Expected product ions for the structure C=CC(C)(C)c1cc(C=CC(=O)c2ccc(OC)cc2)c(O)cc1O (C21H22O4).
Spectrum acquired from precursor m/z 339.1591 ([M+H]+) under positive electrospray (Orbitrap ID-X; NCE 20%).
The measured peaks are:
strong (>30%): 339.159 [C21H23O4+]
medium (5-30%): 121.028 [C7H5O2+] 271.096 [C16H15O4+] 297.149 [C19H21O3+]
weak (<5%): 229.086 [C14H13O3+] 245.117 253.085 [C16H13O3+]
